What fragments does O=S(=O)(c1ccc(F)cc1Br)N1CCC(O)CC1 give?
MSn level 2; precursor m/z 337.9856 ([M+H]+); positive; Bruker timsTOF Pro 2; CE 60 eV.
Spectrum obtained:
    82.0663;3 = C5H8N+
    83.0495;10 = C5H7O+
    94.0211;31 = C6H3F+
    94.0242;7
    110.9249;8
    160.9414;4
    172.9405;100 = C6H3BrF+
    188.9329;17
    200.9457;21
Ion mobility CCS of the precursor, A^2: 155.5
